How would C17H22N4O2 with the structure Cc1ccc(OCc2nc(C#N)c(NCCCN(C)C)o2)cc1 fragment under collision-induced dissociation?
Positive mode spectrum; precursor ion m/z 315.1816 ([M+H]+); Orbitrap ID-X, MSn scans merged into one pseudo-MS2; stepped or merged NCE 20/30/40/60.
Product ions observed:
315.181 (100), 208.132 (33), 207.124 (33), 163.074 (18), 129.102 (44), 86.096 (14), 84.081 (9), 58.065 (71)
